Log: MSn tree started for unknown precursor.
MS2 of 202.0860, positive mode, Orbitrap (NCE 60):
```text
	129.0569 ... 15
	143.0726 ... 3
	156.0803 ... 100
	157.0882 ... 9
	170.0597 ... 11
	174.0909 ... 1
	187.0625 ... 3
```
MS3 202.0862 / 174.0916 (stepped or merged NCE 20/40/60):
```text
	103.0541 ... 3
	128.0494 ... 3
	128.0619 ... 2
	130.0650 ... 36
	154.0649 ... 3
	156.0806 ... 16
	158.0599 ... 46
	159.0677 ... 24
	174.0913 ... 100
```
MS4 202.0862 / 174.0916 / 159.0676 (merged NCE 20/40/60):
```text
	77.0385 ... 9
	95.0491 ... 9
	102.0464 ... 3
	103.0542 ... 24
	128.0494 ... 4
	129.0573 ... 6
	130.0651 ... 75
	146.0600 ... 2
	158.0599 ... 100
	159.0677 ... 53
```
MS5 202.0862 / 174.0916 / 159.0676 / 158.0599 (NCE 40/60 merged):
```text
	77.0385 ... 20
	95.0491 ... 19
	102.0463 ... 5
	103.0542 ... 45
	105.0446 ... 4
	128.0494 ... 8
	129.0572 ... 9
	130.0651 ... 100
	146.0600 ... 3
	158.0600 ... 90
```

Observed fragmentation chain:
C12H12NO2+, minus CO gives C11H12NO+, minus CH3 gives C10H9NO+, minus H gives C10H8NO+
1. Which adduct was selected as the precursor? [M+H]+
2. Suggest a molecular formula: C12H11NO2
3. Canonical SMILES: c12ccccc1cc(C(C)C(=O)O)cn2
4. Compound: 2-(quinolin-3-yl)propanoic acid
